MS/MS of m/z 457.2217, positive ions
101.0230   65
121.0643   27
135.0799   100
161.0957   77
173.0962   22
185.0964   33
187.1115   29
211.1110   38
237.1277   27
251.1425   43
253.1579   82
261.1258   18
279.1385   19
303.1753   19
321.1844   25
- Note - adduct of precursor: [M+H-H2O]+
- Chemical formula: C26H34O8
- Fragment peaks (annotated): 253.1579 C18H21O+, 251.1425 C18H19O+, 211.1110 C15H15O+, 187.1115 C13H15O+, 185.0964 C13H13O+, 161.0957 C11H13O+, 135.0799 C9H11O+, 101.0230 C4H5O3+
- Which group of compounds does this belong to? Steroids and steroid derivatives / Pregnane steroids
- Give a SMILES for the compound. CC1CC2C(C(O)CC3(C)C2CCC3(O)C(=O)COC(=O)CCC(=O)O)C2(C)C=CC(=O)C=C12
- State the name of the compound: Methylprednisolone hemisuccinate
- MS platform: Orbitrap ID-X
- Which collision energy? 30% (normalized)
